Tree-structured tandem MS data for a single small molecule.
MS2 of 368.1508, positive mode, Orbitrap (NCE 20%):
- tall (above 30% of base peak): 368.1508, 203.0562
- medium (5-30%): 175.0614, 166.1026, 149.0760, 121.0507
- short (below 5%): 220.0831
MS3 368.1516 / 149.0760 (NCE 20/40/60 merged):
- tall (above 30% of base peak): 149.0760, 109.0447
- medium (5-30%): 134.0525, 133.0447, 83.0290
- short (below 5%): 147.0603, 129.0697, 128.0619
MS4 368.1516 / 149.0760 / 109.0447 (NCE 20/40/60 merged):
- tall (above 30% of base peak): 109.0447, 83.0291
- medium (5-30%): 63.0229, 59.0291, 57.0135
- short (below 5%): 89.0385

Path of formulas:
C19H19FN5O2+, minus C9H9N5O2 gives C10H10F+, minus C3H4 gives C7H6F+
Q: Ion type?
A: [M+H]+
Q: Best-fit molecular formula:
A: C19H18FN5O2
Q: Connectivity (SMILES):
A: O=C(CCc1nc(-c2ncccn2)no1)N1CCCC1c1cccc(F)c1
